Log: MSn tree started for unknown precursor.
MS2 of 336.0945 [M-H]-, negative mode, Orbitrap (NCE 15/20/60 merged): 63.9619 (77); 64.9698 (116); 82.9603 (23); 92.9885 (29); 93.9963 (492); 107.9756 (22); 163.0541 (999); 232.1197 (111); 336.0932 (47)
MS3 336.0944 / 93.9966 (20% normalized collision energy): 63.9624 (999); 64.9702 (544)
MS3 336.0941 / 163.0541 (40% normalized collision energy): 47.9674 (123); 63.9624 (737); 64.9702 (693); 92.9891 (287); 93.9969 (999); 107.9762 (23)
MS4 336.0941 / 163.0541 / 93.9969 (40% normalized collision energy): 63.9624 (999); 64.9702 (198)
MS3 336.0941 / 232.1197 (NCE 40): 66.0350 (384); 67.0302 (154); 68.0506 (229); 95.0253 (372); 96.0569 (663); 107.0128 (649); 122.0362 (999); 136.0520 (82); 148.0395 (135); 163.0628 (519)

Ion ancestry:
C11H16F2N5O3S-, minus C10H12F2N4O gives CH4NO2S-
C11H16F2N5O3S-, minus C6H5F2N3O gives C5H11N2O2S-, minus C4H7N gives CH4NO2S-
Empirical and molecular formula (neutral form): C11H17F2N5O3S. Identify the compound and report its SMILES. CNS(=O)(=O)C1CCN(C(=O)Nc2cnn(C)c2C(F)F)C1.
